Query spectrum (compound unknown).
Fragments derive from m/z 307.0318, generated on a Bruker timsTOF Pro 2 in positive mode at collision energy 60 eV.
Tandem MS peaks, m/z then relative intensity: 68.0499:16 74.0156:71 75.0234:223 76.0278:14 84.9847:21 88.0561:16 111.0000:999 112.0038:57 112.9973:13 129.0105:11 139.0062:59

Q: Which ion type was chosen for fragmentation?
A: [M+H]+
Q: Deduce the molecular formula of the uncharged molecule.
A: C11H12ClFN2O3S
Q: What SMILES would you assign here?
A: NC(=O)C1CC(F)CN1S(=O)(=O)c1cccc(Cl)c1
